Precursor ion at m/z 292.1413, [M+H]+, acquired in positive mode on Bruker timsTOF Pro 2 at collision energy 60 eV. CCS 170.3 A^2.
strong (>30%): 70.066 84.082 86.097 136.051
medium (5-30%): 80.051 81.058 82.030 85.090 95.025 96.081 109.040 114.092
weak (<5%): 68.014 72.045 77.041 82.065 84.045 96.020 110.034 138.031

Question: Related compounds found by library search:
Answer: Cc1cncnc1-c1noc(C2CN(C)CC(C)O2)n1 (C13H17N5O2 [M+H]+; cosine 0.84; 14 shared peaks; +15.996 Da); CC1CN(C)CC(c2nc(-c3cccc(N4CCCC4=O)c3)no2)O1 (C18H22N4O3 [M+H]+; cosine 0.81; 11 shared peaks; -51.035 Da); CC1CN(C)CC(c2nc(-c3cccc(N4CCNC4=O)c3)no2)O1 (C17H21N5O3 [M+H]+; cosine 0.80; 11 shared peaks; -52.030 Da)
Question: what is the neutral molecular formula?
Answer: C13H17N5O3
Question: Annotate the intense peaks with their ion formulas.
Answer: 136.051 C6H6N3O+; 86.097 C5H12N+; 84.082 C5H10N+
Question: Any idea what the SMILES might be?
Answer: COc1cc(-c2noc(C3CN(C)CC(C)O3)n2)ncn1
